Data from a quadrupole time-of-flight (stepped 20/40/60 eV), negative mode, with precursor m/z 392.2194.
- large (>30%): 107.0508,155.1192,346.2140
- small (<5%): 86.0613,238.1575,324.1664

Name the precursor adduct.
[M+HCOO]-
Neutral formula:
C19H29N3O3
Precursor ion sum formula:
C20H30N3O5-
Molecular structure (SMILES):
CCNC(=O)C1CCCN(C(=O)NC(C)COc2cccc(C)c2)C1
State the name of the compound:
N3-ethyl-N1-[1-(3-methylphenoxy)propan-2-yl]piperidine-1,3-dicarboxamide
